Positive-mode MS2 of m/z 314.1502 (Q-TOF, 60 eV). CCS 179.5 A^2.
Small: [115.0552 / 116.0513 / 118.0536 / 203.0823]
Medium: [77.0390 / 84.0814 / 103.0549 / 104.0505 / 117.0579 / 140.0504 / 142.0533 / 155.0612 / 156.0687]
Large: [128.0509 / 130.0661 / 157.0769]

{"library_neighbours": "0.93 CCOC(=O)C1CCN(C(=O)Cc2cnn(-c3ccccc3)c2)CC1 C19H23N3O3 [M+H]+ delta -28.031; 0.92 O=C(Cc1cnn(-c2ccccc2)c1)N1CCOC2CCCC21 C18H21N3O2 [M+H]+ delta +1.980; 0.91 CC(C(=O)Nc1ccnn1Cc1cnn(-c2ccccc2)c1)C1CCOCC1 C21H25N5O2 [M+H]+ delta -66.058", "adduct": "[M+H]+", "candidate_formulas": "C17H19N3O3 (+0.9 ppm), C10H25ClN5O2P (-1.6 ppm), C10H16FN9O2 (+5.8 ppm), C8H24N7O2PS (-6.6 ppm), C12H25F2N3S2 (-9.2 ppm); 35 CHNOPSFCl formulas within 10 ppm", "formula": "C17H19N3O3", "precursor_ion": "C17H20N3O3+", "fragments": "157.0769 C10H9N2+, 128.0509 C9H6N+, 77.0390 C6H5+", "groups": "carboxylic acid; amide; benzene ring; piperidine; pyrazole", "smiles": "O=C(O)C1CCCCN1C(=O)Cc1cnn(-c2ccccc2)c1", "name": "1-[2-(1-phenyl-1H-pyrazol-4-yl)acetyl]piperidine-2-carboxylic acid"}
